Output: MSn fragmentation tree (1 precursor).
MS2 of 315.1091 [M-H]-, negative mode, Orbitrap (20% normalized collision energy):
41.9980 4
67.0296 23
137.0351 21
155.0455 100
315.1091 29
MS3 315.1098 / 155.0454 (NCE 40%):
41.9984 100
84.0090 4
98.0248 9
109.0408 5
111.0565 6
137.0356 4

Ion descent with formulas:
C15H15N4O4-, minus C9H8N2O gives C6H7N2O3-
Question: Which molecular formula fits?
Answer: C15H16N4O4
Question: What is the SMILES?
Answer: O=C(CN1C(=O)CCC1=O)NCC(c1ccco1)n1cccn1
